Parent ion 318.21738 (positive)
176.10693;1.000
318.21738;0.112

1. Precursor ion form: [M+H]+
2. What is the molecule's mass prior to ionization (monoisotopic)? 317.2103
3. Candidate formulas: C18H27N3O2 (-0.7 ppm), C11H27N9S (-2.9 ppm), C15H28FN3O3 (-4.3 ppm); 7 CHNOPSFCl formulas within 5 ppm
4. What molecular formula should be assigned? C18H27N3O2
5. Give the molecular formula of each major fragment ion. 176.10693 C11H14NO+
6. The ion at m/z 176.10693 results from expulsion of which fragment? C7H14N2O
7. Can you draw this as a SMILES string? N1(C(=O)c2ccc(N(CC)CC)cc2)CCN2CCOCC2C1
8. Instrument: Orbitrap ID-X
9. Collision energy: NCE 20%
